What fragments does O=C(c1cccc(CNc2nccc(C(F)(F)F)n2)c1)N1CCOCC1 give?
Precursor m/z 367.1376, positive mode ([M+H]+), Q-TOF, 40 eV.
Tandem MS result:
strong (>30%): 280.0700 [C13H9F3N3O+]
medium (5-30%): 91.0554 119.0500 176.0437 [C6H5F3N3+] 205.0583 210.0531 225.0644 252.0751 [C12H9F3N3+]
Collision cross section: 178.2
